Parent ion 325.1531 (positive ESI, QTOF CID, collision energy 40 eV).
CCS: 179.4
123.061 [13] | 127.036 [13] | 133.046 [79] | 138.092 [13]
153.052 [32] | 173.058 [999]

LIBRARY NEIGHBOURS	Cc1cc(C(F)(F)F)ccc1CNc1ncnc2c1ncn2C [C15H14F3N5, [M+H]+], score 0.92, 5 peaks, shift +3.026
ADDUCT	[M+H]+
CANDIDATE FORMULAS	C17H19F3N2O (+2.7 ppm), C15H16N8O (+3.4 ppm), C7H17F5N8O (+3.9 ppm), C10H16F4N8 (+7.5 ppm), C16H21FN2O4 (-8.4 ppm); 41 CHNOPSFCl formulas within 10 ppm
FORMULA	C17H19F3N2O
FRAGMENTS	173.058 C9H8F3+
RDBE	8
NAME	{[2-methyl-4-(trifluoromethyl)phenyl]methyl}[(4,5,6,7-tetrahydro-1,2-benzoxazol-3-yl)methyl]amine
SMILES	Cc1cc(C(F)(F)F)ccc1CNCc1noc2c1CCCC2
